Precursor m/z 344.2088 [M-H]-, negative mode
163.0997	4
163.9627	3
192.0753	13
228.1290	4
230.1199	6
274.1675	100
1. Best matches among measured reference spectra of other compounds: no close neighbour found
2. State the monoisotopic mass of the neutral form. 345.2165
3. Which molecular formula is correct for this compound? C18H27N5O2
4. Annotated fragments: 274.1675 C14H20N5O-, 163.0997 C8H11N4-
5. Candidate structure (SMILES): CCCC(=O)N1CCCC(C(=O)Nc2cncnc2N2CCCC2)C1
6. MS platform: Bruker timsTOF Pro 2
7. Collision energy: 40 eV
8. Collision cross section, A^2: 195.8
